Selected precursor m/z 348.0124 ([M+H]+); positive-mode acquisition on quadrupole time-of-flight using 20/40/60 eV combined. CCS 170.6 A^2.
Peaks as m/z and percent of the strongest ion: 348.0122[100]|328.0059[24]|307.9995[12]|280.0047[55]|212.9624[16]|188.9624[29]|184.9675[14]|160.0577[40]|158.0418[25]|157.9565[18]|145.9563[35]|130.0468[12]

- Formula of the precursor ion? C13H10Cl2F2N3O2+
- Major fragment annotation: 160.0577 C7H8F2NO+, 158.0418 C7H6F2NO+, 145.9563 C5H2Cl2N+
- m/z 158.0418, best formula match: C7H6F2NO+
- Best-fit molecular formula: C13H9Cl2F2N3O2
- DBE: 9
- SMILES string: O=C(Nc1ncc(Cl)cc1Cl)c1oc(C2CC2)nc1C(F)F
- Library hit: 2-cyclopropyl-N-(3,5-dichloropyridin-2-yl)-4-(difluoromethyl)-1,3-oxazole-5-carboxamide
